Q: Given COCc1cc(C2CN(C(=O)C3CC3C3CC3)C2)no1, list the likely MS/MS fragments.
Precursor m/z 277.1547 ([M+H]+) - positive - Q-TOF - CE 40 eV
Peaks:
169.0982|15 = C8H13N2O2+, 140.0713|49 = C7H10NO2+, 109.0768|10 = C6H9N2+, 109.0650|4 = C7H9O+, 108.0455|4 = C6H6NO+, 95.0612|5 = C5H7N2+, 92.0492|4 = C6H6N+, 82.0657|4 = C5H8N+, 81.0702|100 = C6H9+, 80.0495|8 = C5H6N+, 79.0543|78 = C6H7+, 77.0387|16 = C6H5+
Ion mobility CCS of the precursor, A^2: 171.9
